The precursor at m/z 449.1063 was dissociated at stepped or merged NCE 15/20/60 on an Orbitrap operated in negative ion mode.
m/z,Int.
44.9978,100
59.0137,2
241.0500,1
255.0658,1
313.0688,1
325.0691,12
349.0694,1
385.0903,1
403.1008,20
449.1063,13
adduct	[M+HCOO]-
neutral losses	CH2O2 (formic acid from the adduct) to 403.1008
formula	C21H21FO5S
smiles	OCC1OC(c2ccc(F)c(Cc3cc4ccccc4s3)c2)C(O)C(O)C1O
name	Ipragliflozin
